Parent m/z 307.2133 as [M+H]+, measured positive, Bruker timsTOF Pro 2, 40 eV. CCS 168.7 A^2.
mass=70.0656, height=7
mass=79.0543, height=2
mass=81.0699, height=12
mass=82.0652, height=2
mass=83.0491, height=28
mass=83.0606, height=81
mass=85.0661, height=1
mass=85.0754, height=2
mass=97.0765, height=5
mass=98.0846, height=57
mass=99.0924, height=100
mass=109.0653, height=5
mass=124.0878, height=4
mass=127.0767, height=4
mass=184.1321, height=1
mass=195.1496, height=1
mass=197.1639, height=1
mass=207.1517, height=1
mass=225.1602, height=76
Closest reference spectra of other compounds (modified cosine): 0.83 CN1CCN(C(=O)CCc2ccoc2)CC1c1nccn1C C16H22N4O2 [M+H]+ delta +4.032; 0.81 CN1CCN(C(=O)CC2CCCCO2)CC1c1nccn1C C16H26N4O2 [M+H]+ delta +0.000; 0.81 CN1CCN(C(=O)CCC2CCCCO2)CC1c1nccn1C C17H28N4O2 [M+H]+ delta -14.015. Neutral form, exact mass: 306.2056. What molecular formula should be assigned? C16H26N4O2. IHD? 6. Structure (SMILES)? C1(CCC(=O)N2CCN(C)C(c3nccn3C)C2)CCOC1.
